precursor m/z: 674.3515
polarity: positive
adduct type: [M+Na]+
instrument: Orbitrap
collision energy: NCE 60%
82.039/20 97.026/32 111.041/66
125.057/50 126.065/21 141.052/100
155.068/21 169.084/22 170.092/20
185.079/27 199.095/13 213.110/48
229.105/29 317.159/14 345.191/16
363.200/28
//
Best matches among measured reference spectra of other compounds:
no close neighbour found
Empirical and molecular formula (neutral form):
C34H53NO11
MS2 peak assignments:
213.110 C9H18NaO4+, 141.052 C5H10NaO3+, 125.057 C5H10NaO2+, 111.041 C4H8NaO2+, 97.026 C3H6NaO2+
Structure, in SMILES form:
C=CCN1CCC23c4c5ccc(O)c4OC2C(OCCOCCOCCOCCOCCOCCOCCOC)CCC3(O)C1C5
Q: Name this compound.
Naloxegol
